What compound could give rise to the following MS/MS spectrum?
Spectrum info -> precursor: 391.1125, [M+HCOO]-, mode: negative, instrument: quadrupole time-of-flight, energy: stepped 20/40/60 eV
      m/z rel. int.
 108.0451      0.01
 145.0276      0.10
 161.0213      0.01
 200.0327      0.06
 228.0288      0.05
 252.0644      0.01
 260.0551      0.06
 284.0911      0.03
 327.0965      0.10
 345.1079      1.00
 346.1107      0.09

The [M+HCOO]- assignment implies a neutral mass of 391.1125 - 44.9982 = 346.1143 Da.
90 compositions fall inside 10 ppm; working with C15H17F3N2O4 (+0.7 ppm; RDBE 7).
MS2 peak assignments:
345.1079 C15H16F3N2O4-, loss of formic acid from the adduct (CH2O2)
327.0965 C15H14F3N2O3-, loss of CH4O3
284.0911 C14H13F3NO2-, loss of C2H5NO4
260.0551 C11H9F3NO3-, loss of C5H9NO3
228.0288 C10H5F3NO2-, loss of C6H13NO4
200.0327 C9H5F3NO-, loss of C7H13NO5
145.0276 C7H4F3-, loss of C9H14N2O6
Substructures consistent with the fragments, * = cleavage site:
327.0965 *C1CN(C(=O)c2ccc(C(F)(F)F)cc2OC)CC1CC(N)=O
284.0911 *CC1CN(C(=O)c2ccc(C(F)(F)F)cc2OC)CC1*
260.0551 *C(O)CN(*)C(=O)c1ccc(C(F)(F)F)cc1OC
145.0276 *c1ccc(C(F)(F)F)cc1*
These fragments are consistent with rac-2-[(3R,4S)-4-hydroxy-1-[2-methoxy-4-(trifluoromethyl)benzoyl]pyrrolidin-3-yl]acetamide, C15H17F3N2O4 (COc1cc(C(F)(F)F)ccc1C(=O)N1CC(O)C(CC(N)=O)C1).
